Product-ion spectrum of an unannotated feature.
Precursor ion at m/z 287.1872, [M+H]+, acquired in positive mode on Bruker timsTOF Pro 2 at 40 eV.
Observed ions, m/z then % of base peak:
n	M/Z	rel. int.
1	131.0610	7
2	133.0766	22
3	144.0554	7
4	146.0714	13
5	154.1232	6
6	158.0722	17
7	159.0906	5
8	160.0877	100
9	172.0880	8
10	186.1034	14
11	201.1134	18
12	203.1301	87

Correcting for [M+H]+, the parent compound comes out at 287.1872 - 1.0073 = 286.1799 Da.
11 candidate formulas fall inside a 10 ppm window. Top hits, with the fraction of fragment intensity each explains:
C16H22N4O +2.0 ppm, 100%
C14H27N2O2P -3.8 ppm, 82%
C15H27ClN2O -4.4 ppm, 82%
C9H19FN10 +7.4 ppm, 53%
Result: C16H22N4O explains the most MS/MS signal at +2.0 ppm, RDBE 8.
Annotated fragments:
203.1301 C11H15N4+, loss of C5H8O
201.1134 C11H13N4+, loss of C5H10O
186.1034 C11H12N3+, loss of C5H11NO
160.0877 C9H10N3+, loss of C7H13NO
158.0722 C9H8N3+, loss of C7H15NO
146.0714 C8H8N3+, loss of C8H15NO
133.0766 C8H9N2+, loss of C8H14N2O
Parts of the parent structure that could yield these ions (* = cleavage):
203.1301 *N1CCN(c2cccc3[nH]ncc23)CC1
201.1134 *N1CCN(c2cccc3[nH]ncc23)CC1
186.1034 *CCN(CC*)c1cccc2[nH]ncc12
Conclusion: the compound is c1n[nH]c2cccc(N3CCN(C(=O)C(C)(C)C)CC3)c12, formula C16H22N4O.
